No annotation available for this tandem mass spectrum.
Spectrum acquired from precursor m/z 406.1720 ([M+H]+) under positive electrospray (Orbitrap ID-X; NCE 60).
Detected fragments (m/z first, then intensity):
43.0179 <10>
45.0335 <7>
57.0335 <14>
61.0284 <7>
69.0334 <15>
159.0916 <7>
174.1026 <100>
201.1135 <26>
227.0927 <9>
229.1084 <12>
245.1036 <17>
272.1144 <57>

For [M+H]+ the neutral molecule weighs 406.1720 - 1.0073 = 405.1647.
Within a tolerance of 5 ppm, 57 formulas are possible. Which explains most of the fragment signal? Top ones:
C18H23N5O6 -0.3 ppm, 100%
C14H19F4N9O -0.4 ppm, 88%
C19H27N5OS2 -2.4 ppm, 97%
C19H24FN5O2S +3.1 ppm, 100%
Fragment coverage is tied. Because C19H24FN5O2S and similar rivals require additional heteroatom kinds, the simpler C18H23N5O6 is chosen (-0.3 ppm; RDBE 10).
Proposed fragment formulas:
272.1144 C13H14N5O2+, loss of C5H10O4
245.1036 C12H13N4O2+, loss of C6H11NO4
229.1084 C12H13N4O+, loss of C6H11NO5
227.0927 C12H11N4O+, loss of C6H13NO5
69.0334 C4H5O+, loss of C14H19N5O5
57.0335 C3H5O+, loss of C15H19N5O5
43.0179 C2H3O+, loss of C16H21N5O5
Structural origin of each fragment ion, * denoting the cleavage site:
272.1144 *n1c2nc(=O)[nH]c(=O)c-2nc2cc(C)c(N(C)C)cc21
Thus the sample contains Roseoflavin (C18H23N5O6), drawn as Cc1cc2nc3c(=O)[nH]c(=O)nc-3n(CC(O)C(O)C(O)CO)c2cc1N(C)C.
Metabolite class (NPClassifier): Alkaloids > Pseudoalkaloids > pteridine alkaloids
